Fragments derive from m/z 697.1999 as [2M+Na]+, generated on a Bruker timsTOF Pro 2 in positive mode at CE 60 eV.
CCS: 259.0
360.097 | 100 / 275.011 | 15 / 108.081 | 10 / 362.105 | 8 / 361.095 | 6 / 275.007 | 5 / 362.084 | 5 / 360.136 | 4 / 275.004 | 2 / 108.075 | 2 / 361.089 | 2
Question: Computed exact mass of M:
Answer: 337.1060
Question: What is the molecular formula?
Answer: C16H17F2N3OS
Question: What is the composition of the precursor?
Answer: C32H34F4N6NaO2S2+
Question: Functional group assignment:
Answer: urea; benzene ring; thiazole; aryl fluoride
Question: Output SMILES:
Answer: CN(CC1CC1)C(=O)Nc1ncc(Cc2c(F)cccc2F)s1
